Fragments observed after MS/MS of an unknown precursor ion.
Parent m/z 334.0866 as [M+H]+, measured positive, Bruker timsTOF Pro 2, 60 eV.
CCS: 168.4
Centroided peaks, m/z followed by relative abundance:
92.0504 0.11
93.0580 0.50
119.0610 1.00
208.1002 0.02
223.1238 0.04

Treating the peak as [M+H]+ leaves a neutral of 334.0866 - 1.0073 = 333.0793 Da.
Accurate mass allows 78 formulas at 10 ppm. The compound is C15H15N3O4S (+3.0 ppm, 10 rings plus double bonds).
Annotated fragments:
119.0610 C7H7N2+, loss of C8H9NO4S
93.0580 C6H7N+, loss of C9H9N2O4S
92.0504 C6H6N+, loss of C9H10N2O4S
Hence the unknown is Cc1ccc(C)c(S(=O)(=O)N2CCc3cnccc32)c1[N+](=O)[O-], corresponding to C15H15N3O4S.
